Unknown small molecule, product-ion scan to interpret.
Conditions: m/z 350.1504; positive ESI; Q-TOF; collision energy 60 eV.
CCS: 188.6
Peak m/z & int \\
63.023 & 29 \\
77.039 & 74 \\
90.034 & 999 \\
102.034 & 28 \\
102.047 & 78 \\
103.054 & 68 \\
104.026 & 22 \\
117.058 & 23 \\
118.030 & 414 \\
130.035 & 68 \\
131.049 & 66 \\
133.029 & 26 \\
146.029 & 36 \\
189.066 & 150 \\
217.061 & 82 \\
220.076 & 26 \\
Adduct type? [M+H]+. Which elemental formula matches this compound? C20H19N3O3. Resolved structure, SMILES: COCc1nnc(-c2cccc(C(=O)N3CCc4ccc(C)cc43)c2)o1. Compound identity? 1-{3-[5-(methoxymethyl)-1,3,4-oxadiazol-2-yl]benzoyl}-6-methyl-2,3-dihydro-1H-indole.
